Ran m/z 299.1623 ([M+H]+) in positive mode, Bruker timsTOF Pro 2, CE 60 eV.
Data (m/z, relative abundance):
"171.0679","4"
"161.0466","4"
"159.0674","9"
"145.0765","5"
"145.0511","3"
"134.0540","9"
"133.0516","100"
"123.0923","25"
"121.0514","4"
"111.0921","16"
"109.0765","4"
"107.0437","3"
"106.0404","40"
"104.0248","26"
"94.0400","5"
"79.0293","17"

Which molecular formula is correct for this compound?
C15H18N6O
Please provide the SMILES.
Cc1nn(C)c(C)c1C1OCCC1Nc1nccc(C#N)n1
